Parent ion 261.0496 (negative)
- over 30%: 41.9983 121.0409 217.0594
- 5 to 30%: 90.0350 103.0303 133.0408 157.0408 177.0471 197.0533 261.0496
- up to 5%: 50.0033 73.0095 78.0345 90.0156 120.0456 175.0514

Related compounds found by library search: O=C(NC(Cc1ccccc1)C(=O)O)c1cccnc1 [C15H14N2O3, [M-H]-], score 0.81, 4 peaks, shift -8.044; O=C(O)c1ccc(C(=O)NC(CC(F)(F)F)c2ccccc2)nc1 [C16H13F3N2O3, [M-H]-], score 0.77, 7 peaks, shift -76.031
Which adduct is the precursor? [M-H]-
Which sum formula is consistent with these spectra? C10H9F3N2O3
Q: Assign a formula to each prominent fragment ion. 217.0594 C9H8F3N2O-; 157.0408 C9H5N2O-; 133.0408 C7H5N2O-; 121.0409 C6H5N2O-; 41.9983 CNO-
Are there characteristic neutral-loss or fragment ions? 41.9983 = cyanate
Can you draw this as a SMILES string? O=C(O)c1cccc(C(=O)NCCC(F)(F)F)n1
Which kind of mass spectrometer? Orbitrap ID-X, MSn scans merged into one pseudo-MS2
CE: merged NCE 15/20/40/60
